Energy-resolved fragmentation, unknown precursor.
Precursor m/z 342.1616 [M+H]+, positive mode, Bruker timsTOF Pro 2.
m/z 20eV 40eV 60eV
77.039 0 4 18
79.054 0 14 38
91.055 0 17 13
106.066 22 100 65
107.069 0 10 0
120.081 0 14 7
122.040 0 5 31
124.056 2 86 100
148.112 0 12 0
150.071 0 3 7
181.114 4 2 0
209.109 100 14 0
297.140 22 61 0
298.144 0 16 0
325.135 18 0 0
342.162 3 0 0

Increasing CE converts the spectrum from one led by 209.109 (C11H14FN2O+) to one led by 124.056 (C7H7FN+).
1. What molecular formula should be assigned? C19H20FN3O2
2. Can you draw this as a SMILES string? c1(F)ccccc1N1CCC(N(C)C(=O)C(N)c2ccccc2)C1=O
